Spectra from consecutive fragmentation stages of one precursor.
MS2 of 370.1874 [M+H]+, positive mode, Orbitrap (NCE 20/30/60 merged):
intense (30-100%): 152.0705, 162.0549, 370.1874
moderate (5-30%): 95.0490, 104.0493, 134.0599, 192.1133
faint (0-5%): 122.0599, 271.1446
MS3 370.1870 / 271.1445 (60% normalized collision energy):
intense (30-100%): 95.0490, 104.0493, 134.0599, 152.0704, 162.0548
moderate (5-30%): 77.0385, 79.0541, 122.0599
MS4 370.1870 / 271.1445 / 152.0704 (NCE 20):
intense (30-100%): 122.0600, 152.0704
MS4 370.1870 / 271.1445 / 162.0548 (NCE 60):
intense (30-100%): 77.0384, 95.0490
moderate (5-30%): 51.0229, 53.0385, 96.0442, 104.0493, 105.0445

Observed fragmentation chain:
C19H24N5O3+, minus C3H5N3O gives C16H19N2O2+, minus C7H11N gives C9H8NO2+
Question: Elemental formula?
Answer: C19H23N5O3
Question: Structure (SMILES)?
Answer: Cn1c(C2C(C3CC3)CCN2C(=O)c2cnc3c(c2)CCOC3)n[nH]c1=O
